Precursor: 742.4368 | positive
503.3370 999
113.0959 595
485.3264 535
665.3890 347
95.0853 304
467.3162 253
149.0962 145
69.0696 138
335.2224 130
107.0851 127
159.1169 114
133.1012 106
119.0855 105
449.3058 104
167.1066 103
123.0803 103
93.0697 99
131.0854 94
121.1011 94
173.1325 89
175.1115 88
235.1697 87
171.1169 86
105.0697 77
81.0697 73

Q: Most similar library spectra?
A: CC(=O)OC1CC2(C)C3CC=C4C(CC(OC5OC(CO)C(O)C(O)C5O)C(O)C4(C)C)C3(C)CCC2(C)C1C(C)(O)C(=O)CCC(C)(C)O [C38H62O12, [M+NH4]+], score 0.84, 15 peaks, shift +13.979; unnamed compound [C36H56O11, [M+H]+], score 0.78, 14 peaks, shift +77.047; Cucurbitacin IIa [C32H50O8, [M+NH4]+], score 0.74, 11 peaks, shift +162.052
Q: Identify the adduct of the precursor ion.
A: [M+NH4]+
Q: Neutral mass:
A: 724.4034
Q: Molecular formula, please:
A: C38H60O13
Q: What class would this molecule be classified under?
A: Steroidal glycosides
Q: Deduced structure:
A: CC(=O)OC(C)(C)CCC(=O)C(C)(O)C1C(O)CC2(C)C3CC=C4C(CC(O)C(OC5OC(CO)C(O)C(O)C5O)C4(C)C)C3(C)C(=O)CC12C
Q: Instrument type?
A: Orbitrap ID-X
Q: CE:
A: NCE 15/20/60 merged
